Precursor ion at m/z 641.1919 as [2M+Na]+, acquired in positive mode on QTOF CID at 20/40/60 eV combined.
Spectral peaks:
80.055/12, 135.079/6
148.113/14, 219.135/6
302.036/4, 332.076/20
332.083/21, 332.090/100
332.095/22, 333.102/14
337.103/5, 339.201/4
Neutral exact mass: 309.1001
What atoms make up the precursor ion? C36H30N2NaO8+
Give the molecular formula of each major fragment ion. 332.090 C18H15NNaO4+
Formula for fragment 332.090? C18H15NNaO4+
What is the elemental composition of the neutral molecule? C18H15NO4
Unsaturation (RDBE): 12
What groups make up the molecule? amide, benzene ring
Proposed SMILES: CCOc1ccc(NC(=O)c2cc3ccccc3oc2=O)cc1
Q: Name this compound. N-(4-ethoxyphenyl)-2-oxo-2H-chromene-3-carboxamide
